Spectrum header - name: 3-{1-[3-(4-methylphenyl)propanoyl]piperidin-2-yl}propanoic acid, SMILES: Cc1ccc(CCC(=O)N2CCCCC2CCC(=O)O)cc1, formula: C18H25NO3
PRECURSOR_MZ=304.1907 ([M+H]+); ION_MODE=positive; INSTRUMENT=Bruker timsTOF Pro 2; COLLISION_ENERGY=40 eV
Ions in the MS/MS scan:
High (over 30%)	140.1078 [C8H14NO+]
Mid (5 to 30%)	105.0708 [C8H9+] 158.1185 [C8H16NO2+] 119.0865 [C9H11+]
Low (up to 5%)	122.0975 [C8H12N+]
